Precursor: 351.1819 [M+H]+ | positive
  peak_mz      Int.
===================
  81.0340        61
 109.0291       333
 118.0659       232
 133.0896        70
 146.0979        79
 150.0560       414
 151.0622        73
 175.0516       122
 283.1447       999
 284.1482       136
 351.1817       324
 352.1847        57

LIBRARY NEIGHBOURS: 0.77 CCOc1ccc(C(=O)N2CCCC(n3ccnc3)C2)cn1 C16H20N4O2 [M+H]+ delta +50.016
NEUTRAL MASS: 350.1743
CANDIDATE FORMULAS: C20H22N4O2 (+1.0 ppm), C12H26N6O4S (+2.9 ppm), C18H32Cl2O2 (-9.5 ppm); 47 CHNOPSFCl formulas within 10 ppm
FORMULA: C20H22N4O2
SMILES: CC1Cc2ccccc2N1Cc1occc1C(=O)NCCn1ccnc1
INSTRUMENT: Bruker timsTOF Pro 2
COLLISION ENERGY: stepped 20/40/60 eV
CCS: 173.2
